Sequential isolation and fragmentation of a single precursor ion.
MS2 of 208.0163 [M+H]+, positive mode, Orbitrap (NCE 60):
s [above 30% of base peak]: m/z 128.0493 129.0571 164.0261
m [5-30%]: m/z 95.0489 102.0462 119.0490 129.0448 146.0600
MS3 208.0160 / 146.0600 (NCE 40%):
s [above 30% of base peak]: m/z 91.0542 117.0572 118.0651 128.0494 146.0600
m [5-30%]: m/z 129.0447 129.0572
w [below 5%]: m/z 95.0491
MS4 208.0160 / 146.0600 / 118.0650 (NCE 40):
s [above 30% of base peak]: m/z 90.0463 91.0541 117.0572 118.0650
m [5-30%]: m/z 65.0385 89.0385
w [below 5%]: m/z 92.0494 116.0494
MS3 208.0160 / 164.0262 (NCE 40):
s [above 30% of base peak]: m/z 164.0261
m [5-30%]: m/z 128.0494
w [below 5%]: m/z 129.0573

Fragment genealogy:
C10H7ClNO2+, minus CO2 gives C9H7ClN+
formula: C10H6ClNO2
smiles: O=C(O)c1ccc2ncccc2c1Cl
